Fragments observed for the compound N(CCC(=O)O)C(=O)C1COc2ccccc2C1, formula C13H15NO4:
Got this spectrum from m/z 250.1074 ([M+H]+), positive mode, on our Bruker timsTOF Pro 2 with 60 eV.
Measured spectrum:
strong (>30%): 77.039 [C6H5+] 79.055 [C6H7+] 103.055 [C8H7+] 105.070 [C8H9+]
medium (5-30%): 133.067 [C9H9O+]
weak (<5%): 91.055 [C7H7+] 107.051 [C7H7O+] 115.055 [C9H7+] 131.050 [C9H7O+]
